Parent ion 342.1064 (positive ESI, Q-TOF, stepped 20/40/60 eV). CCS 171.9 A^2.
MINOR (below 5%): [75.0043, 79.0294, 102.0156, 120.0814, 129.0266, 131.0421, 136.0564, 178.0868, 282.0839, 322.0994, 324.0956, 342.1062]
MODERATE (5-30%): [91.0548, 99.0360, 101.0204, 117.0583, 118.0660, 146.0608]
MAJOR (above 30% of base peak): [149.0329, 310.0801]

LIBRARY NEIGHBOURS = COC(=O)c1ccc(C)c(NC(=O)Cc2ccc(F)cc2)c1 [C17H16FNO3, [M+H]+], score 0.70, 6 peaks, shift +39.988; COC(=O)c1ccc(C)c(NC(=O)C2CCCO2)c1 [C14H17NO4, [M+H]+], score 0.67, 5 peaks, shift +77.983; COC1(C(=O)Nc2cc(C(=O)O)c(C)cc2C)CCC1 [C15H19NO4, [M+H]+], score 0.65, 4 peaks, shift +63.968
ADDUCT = [M+H]+
FORMULA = C15H14F3N3O3
GROUPS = ester, amide, methoxy, benzene ring, pyrazole, trifluoromethyl
SMILES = COC(=O)c1ccc(C)c(NC(=O)Cn2ccc(C(F)(F)F)n2)c1
